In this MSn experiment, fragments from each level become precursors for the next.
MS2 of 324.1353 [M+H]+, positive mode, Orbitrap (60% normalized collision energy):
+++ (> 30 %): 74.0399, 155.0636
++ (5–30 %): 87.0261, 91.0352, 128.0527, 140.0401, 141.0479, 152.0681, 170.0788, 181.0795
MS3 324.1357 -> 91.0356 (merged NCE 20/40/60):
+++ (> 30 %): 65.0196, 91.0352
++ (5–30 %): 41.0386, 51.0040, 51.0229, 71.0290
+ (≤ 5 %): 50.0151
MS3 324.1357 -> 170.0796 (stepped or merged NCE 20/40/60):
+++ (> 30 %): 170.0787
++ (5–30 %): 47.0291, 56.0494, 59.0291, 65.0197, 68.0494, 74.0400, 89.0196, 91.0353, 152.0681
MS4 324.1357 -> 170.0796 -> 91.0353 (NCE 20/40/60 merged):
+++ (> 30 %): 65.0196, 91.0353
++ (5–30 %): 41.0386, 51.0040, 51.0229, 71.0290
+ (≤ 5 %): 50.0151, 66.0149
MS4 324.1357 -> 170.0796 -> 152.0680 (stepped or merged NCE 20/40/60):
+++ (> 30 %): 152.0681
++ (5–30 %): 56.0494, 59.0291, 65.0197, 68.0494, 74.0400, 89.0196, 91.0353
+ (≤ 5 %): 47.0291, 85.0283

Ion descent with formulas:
C13H21F3N3OS+ -(C9H16FN3OS)-> C4H5F2+
C13H21F3N3OS+ -(C7H10N2S)-> C6H11F3NO+ -(C2H6FNO)-> C4H5F2+
C13H21F3N3OS+ -(C7H10N2S)-> C6H11F3NO+ -(H2O)-> C6H9F3N+
Molecular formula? C13H20F3N3OS
Canonical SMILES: C(C)c1cnc(N2CCN(CC(C)(O)C(F)(F)F)CC2)s1
